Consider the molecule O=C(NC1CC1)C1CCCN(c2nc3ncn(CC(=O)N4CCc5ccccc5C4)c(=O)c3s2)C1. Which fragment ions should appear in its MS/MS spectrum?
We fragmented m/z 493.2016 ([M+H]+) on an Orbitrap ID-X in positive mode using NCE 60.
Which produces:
53.0384;16 "C4H5+"
67.0540;61 "C5H7+"
94.0649;63 "C6H8N+"
130.0650;11 "C9H8N+"
132.0806;83 "C9H10N+"
134.0963;26 "C9H12N+"
146.0962;53 "C10H12N+"
154.0067;19 "C5H4N3OS+"
182.0018;12
200.0123;18
209.9969;38
220.0540;9 "C10H10N3OS+"
245.0490;41 "C11H9N4OS+"
247.0647;65 "C11H11N4OS+"
263.0597;10 "C11H11N4O2S+"
275.0598;100 "C12H11N4O2S+"
293.0701;15
302.1070;9 "C14H16N5OS+"
303.0548;17 "C13H11N4O3S+"
332.1178;50 "C15H18N5O2S+"
